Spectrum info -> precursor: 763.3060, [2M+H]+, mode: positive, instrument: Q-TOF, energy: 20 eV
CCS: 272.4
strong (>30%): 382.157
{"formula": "C21H20FN3O3", "fragments": "382.157 C21H21FN3O3+"}
